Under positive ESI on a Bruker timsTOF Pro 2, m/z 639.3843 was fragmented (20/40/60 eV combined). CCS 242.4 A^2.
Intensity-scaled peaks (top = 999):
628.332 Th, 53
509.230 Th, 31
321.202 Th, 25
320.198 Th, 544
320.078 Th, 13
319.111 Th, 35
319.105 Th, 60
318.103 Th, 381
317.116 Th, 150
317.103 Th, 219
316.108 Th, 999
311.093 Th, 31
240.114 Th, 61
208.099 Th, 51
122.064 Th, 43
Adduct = [2M+H]+
Formula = C17H25N3O3
Precursor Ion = C34H51N6O6+
Fragments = 320.198 C17H26N3O3+, 240.114 C14H14N3O+
Smiles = Cc1ccc(C(=O)N2CCC(C3OCCC3C(N)=O)CC2)n1C
